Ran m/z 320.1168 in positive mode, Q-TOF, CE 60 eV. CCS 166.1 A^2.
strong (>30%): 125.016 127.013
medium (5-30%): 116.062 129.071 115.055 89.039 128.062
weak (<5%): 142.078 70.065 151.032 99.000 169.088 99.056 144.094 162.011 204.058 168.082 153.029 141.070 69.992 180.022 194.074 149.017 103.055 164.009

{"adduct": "[M+H]+", "precursor_ion": "C16H19ClN3O2+", "diagnostic_ions": "125.016 = chlorobenzyl; 70.065 = pyrrolinium (proline/pyrrolidine immonium)", "formula": "C16H18ClN3O2", "rdbe": "9", "smiles": "c1ccc(Cl)c(CC2CCCN2C(=O)Nc2cc(C)on2)c1", "name": "2-[(2-chlorophenyl)methyl]-N-(5-methyl-1,2-oxazol-3-yl)pyrrolidine-1-carboxamide"}
